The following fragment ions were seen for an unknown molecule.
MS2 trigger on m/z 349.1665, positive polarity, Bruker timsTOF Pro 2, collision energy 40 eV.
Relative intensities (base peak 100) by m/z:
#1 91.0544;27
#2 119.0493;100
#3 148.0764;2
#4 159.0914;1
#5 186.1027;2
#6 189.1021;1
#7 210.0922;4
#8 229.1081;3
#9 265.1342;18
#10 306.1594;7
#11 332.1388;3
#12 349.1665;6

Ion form [M+H]+; neutral M computed as 349.1665 - 1.0073 = 348.1592.
Formula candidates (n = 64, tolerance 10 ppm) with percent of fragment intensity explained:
C20H20N4O2 +1.7 ppm, 100%
C10H18F2N10O2 +2.9 ppm, 100%
C10H21FN10OS -3.5 ppm, 100%
C13H17FN10O +6.1 ppm, 100%
Parsimony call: C20H20N4O2 (+1.7 ppm, RDBE 13) beats C10H18F2N10O2, which covers the fragments equally but needs more heteroatom kinds.
Working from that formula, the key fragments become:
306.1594 C19H20N3O+, loss of isocyanic acid (CHNO)
210.0922 C14H12NO+, loss of C6H9N3O
119.0493 C8H7O+, loss of C12H14N4O
91.0544 C7H7+, loss of C13H14N4O2
Possible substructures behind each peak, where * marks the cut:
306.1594 *c1cnn(-c2ccc(NC(=O)c3ccc(C)cc3)cc2)c1CC
210.0922 *c1ccc(NC(=O)c2ccc(C)cc2)cc1
119.0493 *C(=O)c1ccc(C)cc1
91.0544 *c1ccc(C)cc1
Conclusion: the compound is c1cc(C(=O)Nc2ccc(-n3ncc(C(N)=O)c3CC)cc2)ccc1C, formula C20H20N4O2.
